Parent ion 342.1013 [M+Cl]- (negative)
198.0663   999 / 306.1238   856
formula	C18H17N3O2
fragments	306.1238 C18H16N3O2-; 198.0663 C11H8N3O-
rdbe	12
groups	carbamate, benzene ring, pyridine
smiles	Cc1cc(NNC(=O)OCc2ccccc2)c2ccccc2n1
instrument	Orbitrap ID-X
collision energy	15% (normalized)
